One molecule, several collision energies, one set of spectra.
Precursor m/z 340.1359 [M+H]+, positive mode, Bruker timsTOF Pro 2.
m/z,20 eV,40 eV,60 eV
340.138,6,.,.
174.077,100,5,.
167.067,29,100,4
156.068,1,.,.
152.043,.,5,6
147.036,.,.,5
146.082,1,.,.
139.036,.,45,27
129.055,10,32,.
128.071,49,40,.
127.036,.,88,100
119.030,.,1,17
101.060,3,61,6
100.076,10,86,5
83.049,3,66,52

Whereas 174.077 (C7H12NO4+) is the most intense fragment under gentle conditions, 127.036 (C7H5F2+) prevails under harsh ones.
Product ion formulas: 174.077 C7H12NO4+; 167.067 C10H9F2+; 139.036 C8H5F2+; 129.055 C6H9O3+; 128.071 C6H10NO2+; 127.036 C7H5F2+; 101.060 C5H9O2+; 100.076 C5H10NO+
Predicted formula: C17H19F2NO4
Name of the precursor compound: rac-(2R,3R,5R)-5-{[1-(2,4-difluorophenyl)cyclobutyl]carbamoyl}-3-methyloxolane-2-carboxylic acid
Structure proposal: C1CC(NC(=O)C2CC(C)C(C(=O)O)O2)(c2ccc(F)cc2F)C1
